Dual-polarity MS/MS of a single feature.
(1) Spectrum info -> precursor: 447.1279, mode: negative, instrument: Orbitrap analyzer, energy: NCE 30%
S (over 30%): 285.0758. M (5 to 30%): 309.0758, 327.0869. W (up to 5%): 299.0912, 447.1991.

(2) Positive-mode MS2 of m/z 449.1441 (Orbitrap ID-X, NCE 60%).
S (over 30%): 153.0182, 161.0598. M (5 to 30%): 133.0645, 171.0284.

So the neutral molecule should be 448.1352 from 447.1279 as [M-H]-; 448.1368 from 449.1441 as [M+H]+.
Neutral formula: C22H24O10. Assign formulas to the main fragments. from the [M-H]- precursor, 327.0869 C18H15O6-; 309.0758 C18H13O5-; 285.0758 C16H13O5-. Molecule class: Flavonoid glycosides. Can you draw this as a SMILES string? COc1ccc(C2CC(=O)c3c(O)cc(OC4OC(CO)C(O)C(O)C4O)cc3O2)cc1. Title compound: Isosakuranin.
